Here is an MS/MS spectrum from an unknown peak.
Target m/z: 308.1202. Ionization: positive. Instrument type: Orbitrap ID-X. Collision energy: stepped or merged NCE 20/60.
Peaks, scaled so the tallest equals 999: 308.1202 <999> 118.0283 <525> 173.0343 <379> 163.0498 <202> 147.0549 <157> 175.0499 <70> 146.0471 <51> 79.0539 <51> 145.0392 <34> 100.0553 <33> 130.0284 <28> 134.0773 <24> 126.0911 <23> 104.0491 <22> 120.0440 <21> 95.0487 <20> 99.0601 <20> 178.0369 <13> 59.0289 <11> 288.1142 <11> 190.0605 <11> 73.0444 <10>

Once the [M+H]+ adduct is accounted for, M = 308.1202 - 1.0073 = 307.1129 Da.
5 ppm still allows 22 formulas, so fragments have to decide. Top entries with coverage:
C15H15F2N3O2 -1.0 ppm, 99%
C18H14FN3O +2.7 ppm, 59%
C10H13N9O3 -3.9 ppm, 94%
Only C15H15F2N3O2 explains m/z 100.0553, assigning it to C5H7FN+; C10H13N9O3 does not.
On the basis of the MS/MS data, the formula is C15H15F2N3O2 (-1.0 ppm; 9 rings and double bonds).
Fragment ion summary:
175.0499 C9H7N2O2+, loss of C6H9F2N
173.0343 C9H5N2O2+, loss of C6H11F2N
147.0549 C8H7N2O+, loss of C7H9F2NO
146.0471 C8H6N2O+, loss of C7H10F2NO
145.0392 C8H5N2O+, loss of C7H11F2NO
100.0553 C5H7FN+, loss of C10H9FN2O2
79.0539 C6H7+, loss of C9H9F2N3O2
Interpreted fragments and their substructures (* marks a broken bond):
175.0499 *C(=O)c1ccc2c(=O)[nH]cnc2c1
173.0343 *C(=O)c1ccc2c(=O)[nH]cnc2c1
147.0549 *c1ccc2c(=O)[nH]cnc2c1
146.0471 *c1ccc2c(=O)[nH]cnc2c1
Compound: O=C(c1ccc2c(=O)[nH]cnc2c1)N1CCC(C(F)F)CC1; Formula: C15H15F2N3O2
